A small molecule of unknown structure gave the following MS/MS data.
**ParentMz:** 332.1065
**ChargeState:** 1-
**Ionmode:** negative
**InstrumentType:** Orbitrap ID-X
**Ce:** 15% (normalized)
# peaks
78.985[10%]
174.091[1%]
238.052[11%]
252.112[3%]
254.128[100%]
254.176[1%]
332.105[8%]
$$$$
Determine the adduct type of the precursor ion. [M-H]-. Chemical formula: C16H19N3O3S. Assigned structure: Cc1ccc(C)c(N(CC(=O)Nc2cccnc2)S(C)(=O)=O)c1.
